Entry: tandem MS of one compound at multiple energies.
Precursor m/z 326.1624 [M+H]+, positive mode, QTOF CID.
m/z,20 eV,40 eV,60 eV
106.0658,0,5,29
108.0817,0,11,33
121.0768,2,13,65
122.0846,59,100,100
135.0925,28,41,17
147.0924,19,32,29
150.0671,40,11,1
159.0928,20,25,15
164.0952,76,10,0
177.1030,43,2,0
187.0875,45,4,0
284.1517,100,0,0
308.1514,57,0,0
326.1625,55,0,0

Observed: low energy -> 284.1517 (C15H18N5O+) base peak; high energy -> 122.0846 (C7H10N2+) base peak.
1. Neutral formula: C17H19N5O2
2. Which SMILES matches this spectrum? n1cc(-c2cc(CNc3cc(C)ccc3NC(C)=O)on2)cn1C
3. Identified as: N-[4-methyl-2-({[3-(1-methyl-1H-pyrazol-4-yl)-1,2-oxazol-5-yl]methyl}amino)phenyl]acetamide
